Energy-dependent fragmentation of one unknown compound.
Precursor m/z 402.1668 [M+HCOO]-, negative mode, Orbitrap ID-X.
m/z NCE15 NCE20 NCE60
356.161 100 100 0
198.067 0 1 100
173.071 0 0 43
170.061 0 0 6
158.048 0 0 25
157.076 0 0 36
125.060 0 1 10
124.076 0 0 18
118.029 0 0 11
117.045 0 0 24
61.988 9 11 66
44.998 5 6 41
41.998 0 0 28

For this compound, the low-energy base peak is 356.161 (C19H22N3O4-) and the high-energy base peak is 198.067 (C11H8N3O-).
{"fragments": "356.161 C19H22N3O4-, 198.067 C11H8N3O-, 173.071 C10H9N2O-, 158.048 C9H6N2O-, 157.076 C10H9N2-, 124.076 C7H10NO-, 44.998 CHO2-, 41.998 CNO-", "formula": "C19H23N3O4", "smiles": "COc1ccccc1-c1nn(C)cc1C(=O)NC1CCC(C(=O)O)CC1"}
